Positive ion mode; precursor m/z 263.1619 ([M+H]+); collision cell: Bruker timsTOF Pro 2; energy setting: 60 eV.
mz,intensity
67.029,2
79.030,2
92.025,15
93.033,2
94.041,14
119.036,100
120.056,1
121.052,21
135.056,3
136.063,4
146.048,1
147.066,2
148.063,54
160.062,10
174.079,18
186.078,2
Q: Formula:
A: C12H18N6O
Q: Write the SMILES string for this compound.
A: OCCNC1CCN(c2ncnc3nc[nH]c23)CC1
